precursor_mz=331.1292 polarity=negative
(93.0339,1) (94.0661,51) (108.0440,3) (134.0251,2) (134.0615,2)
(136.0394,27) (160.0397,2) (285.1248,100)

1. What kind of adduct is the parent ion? [M+HCOO]-
2. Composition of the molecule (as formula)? C16H18N2O3
3. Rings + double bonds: 9
4. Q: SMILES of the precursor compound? c12ccc(CNC(=O)c3[nH]c(C)cc3C)cc1OCCO2
5. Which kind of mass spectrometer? Bruker timsTOF Pro 2
6. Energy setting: 20/40/60 eV combined
7. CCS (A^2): 239.4
